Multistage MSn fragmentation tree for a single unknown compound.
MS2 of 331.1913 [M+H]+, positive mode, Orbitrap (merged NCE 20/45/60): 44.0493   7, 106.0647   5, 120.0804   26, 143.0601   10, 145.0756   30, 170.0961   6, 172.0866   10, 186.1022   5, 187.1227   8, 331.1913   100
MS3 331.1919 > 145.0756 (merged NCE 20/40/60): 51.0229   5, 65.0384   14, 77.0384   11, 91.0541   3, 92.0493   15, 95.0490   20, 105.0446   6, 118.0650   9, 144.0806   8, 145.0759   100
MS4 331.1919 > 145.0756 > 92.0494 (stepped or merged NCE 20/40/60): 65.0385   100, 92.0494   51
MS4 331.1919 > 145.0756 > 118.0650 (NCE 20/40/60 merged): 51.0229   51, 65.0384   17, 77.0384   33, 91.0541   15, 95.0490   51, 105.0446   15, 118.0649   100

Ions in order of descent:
C21H23N4+ -(C12H14N2)-> C9H9N2+ -(C3H3N)-> C6H6N+
C21H23N4+ -(C12H14N2)-> C9H9N2+ -(CHN)-> C8H8N+
formula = C21H22N4
smiles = N1(c2ccccc2)CC2CN(c3nc4ccccc4nc3C)CC2C1
